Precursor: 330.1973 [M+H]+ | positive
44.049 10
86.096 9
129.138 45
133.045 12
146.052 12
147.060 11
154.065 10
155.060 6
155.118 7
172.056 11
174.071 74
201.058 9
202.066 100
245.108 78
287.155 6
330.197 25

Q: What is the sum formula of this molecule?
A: C19H24FN3O
Q: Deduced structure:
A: CCCN1CCN(C(=O)Cc2cccn2-c2ccc(F)cc2)CC1
Q: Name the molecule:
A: 2-[1-(4-FLUOROPHENYL)-1H-PYRROL-2-YL]-1-(4-PROPYLPIPERAZIN-1-YL)ETHAN-1-ONE
Q: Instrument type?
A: Orbitrap ID-X, MSn scans merged into one pseudo-MS2
Q: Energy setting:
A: stepped or merged NCE 20/30/40/60
